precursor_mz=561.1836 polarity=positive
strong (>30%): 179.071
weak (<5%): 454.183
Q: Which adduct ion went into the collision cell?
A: [M+H]+
Q: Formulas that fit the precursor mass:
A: C26H32N4O6S2 (0.0 ppm), C20H32Cl2F6N4O3 (+1.4 ppm), C25H27F3N8S2 (+2.0 ppm); 331 CHNOPSFCl formulas within 5 ppm
Q: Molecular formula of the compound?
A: C26H32N4O6S2
Q: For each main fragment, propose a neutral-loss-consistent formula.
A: 179.071 C10H11O3+
Q: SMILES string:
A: CCNS(=O)(=O)NC(=O)c1csc(CN(CCCc2ccccc2)C(=O)c2cc(OC)c(C)c(OC)c2)n1
Q: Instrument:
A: Orbitrap ID-X
Q: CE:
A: 15% (normalized)
